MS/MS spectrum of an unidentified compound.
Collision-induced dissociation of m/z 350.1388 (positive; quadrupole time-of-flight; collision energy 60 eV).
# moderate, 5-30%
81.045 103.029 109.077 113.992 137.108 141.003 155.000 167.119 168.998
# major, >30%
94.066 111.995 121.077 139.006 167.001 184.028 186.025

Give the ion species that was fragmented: [M+H]+
Monoisotopic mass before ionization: 349.1306
Assign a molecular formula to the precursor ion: C16H21ClN5O2+
Main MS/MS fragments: 184.028 C7H7ClN3O+; 167.119 C9H15N2O+; 167.001 C7H4ClN2O+; 139.006 C6H4ClN2+; 121.077 C7H9N2+; 111.995 C5H3ClN+; 94.066 C6H8N+; 81.045 C4H5N2+
m/z 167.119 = C9H15N2O+
m/z 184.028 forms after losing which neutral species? C9H14N2O
Suggest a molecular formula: C16H20ClN5O2
Total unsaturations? 9
Which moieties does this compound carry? amide; aniline nitrogen; pyridine; pyrazole; aryl chloride
Report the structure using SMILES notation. CCn1nccc1C1OCCC1CNc1ncc(C(N)=O)cc1Cl
